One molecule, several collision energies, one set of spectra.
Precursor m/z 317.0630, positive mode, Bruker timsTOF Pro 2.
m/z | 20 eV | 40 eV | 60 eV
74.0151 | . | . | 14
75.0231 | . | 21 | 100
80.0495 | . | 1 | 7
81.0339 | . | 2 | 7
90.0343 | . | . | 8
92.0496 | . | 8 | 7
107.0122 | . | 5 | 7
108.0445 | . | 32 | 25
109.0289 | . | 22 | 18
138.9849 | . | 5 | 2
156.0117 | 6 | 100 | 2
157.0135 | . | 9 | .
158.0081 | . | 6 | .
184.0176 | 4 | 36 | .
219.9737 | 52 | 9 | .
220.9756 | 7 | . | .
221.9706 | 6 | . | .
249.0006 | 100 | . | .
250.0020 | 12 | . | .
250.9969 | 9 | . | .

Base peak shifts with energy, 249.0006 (C7H9N2O4S2+) first, then 75.0231 (C6H3+) at the top of the ramp.
ADDUCT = [M+H]+
FRAGMENTS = 249.0006 C7H9N2O4S2+, 219.9737 C6H6NO4S2+, 156.0117 C6H6NO2S+, 75.0231 C6H3+, 74.0151 C6H2+
FORMULA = C12H16N2O4S2
SMILES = c1ccc(S(=O)(=O)N2CC=C(C)CC2)cc1S(N)(=O)=O
